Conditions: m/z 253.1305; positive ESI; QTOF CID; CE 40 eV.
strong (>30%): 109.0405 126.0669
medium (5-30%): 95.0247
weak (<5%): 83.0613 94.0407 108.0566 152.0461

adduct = [M+H]+
formula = C11H16N4O3
fragments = 126.0669 C5H8N3O+; 109.0405 C5H5N2O+; 95.0247 C4H3N2O+; 94.0407 C4H4N3+; 83.0613 C4H7N2+
smiles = COc1nccc(NC(=O)NC2(CO)CCC2)n1
